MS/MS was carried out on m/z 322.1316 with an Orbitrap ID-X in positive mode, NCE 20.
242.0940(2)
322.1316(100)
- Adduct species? [M+H]+
- Candidate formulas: C16H20ClN3O2 (-0.3 ppm), C13H23NO6S (-0.9 ppm), C11H20ClF4N3O (+3.8 ppm); 20 CHNOPSFCl formulas within 5 ppm
- Chemical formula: C16H20ClN3O2
- In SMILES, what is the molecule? Cc1ccc(Cl)c(OCC(O)CN2CCn3cncc3C2)c1
